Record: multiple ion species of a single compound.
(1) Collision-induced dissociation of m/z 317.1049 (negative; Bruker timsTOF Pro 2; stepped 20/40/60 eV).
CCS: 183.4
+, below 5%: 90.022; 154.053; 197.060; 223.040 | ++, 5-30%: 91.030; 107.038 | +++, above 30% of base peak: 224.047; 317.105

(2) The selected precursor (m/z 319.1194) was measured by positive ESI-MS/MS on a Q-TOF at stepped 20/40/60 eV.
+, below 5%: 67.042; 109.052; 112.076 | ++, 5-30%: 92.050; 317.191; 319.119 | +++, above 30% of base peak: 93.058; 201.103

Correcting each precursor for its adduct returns 318.1122 from 317.1049 as [M-H]-; 318.1121 from 319.1194 as [M+H]+.
FORMULA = C18H14N4O2
FRAGMENTS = from the [M-H]- precursor, 224.047 C12H6N3O2-; 91.030 C5H3N2-
SMILES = N#Cc1c[nH]c(C(=O)Nc2cccc(OCc3ccncc3)c2)c1
NAME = 4-cyano-N-{3-[(pyridin-4-yl)methoxy]phenyl}-1H-pyrrole-2-carboxamide
